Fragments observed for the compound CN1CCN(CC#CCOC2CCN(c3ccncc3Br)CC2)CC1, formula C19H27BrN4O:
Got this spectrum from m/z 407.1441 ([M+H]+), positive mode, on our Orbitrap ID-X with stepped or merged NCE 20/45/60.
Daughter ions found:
strong (>30%): 239.018 407.144
medium (5-30%): 58.065 70.065 113.107 184.971 255.012 309.060
weak (<5%): 55.054 97.076 98.083 100.099
